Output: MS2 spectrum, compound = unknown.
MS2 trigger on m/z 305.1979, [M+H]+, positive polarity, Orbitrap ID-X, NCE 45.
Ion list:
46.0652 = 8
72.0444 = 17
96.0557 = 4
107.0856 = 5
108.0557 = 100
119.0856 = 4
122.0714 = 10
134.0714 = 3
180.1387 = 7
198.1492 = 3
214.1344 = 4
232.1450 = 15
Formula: C16H24N4O2. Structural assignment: C1CN(c2ncccn2)CCC1C1CCC(C(=O)N(C)C)O1.
